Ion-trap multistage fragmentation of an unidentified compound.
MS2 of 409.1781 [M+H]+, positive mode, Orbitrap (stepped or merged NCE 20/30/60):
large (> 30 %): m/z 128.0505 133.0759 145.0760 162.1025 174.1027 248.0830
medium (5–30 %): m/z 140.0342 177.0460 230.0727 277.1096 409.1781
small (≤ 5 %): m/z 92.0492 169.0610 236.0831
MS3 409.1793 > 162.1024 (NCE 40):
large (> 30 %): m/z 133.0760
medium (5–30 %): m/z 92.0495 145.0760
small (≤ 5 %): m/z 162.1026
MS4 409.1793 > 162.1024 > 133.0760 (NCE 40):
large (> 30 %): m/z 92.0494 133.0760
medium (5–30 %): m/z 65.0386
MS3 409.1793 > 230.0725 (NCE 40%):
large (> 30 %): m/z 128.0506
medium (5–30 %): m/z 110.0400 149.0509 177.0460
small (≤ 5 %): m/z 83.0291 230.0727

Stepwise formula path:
C21H22FN6O2+ -(C12H10FN3O2)-> C9H12N3+ -(CH3N)-> C8H9N2+
C21H22FN6O2+ -(C9H13N3O)-> C12H9FN3O+
Formula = C21H21FN6O2
Smiles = O=C(NCc1ncccc1F)c1coc(CCNCCc2nc3ccccc3[nH]2)n1
